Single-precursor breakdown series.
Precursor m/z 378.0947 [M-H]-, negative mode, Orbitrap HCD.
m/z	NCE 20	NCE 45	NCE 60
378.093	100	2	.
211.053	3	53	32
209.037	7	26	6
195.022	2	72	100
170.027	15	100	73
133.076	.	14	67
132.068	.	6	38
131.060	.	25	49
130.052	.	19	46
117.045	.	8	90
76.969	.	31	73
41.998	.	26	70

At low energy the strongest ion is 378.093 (C17H20N3O3S2-), but at high energy 195.022 (C8H7N2O2S-) outgrows it.
Question: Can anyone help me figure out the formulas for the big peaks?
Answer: 211.053 C9H11N2O2S-, 209.037 C9H9N2O2S-, 195.022 C8H7N2O2S-, 170.027 C7H8NO2S-, 133.076 C8H9N2-, 132.068 C8H8N2-, 131.060 C8H7N2-, 76.969 CHO2S-
Question: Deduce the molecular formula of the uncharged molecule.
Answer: C17H21N3O3S2
Question: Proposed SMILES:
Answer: CCCc1cc(C(=O)NN=C(C)c2ccc(NS(C)(=O)=O)cc2)cs1
Question: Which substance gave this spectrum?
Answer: N-(4-{N-[(5-propyl-3-thienyl)carbonyl]ethanehydrazonoyl}phenyl)methanesulfonamide
